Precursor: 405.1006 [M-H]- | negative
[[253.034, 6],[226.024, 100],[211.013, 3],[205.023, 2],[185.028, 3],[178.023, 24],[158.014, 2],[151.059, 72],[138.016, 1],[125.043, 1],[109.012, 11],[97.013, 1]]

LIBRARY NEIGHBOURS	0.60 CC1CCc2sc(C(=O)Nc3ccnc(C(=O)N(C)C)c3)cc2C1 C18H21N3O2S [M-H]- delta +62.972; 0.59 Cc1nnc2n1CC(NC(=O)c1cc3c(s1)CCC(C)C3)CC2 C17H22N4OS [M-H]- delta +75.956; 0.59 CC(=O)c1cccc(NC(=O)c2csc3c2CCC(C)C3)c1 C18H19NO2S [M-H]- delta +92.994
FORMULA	C19H17F3N4OS
FRAGMENTS	253.034 C10H4F3N4O-, 109.012 C6H5S-
GROUPS	amide; benzene ring; thiophene; trifluoromethyl
SMILES	CC1CCc2sc(C(=O)Nc3ccc(-n4cncn4)cc3C(F)(F)F)cc2C1
INSTRUMENT	Bruker timsTOF Pro 2
COLLISION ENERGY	60 eV
CCS	197.8
